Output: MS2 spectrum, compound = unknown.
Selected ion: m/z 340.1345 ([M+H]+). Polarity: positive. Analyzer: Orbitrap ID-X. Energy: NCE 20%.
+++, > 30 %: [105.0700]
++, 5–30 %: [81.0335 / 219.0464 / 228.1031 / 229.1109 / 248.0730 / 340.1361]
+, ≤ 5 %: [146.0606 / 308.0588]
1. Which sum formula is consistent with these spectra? C20H18FNO3
2. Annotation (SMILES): Cc1ccc(CNC(=O)c2ccc(COc3ccc(F)cc3)o2)cc1
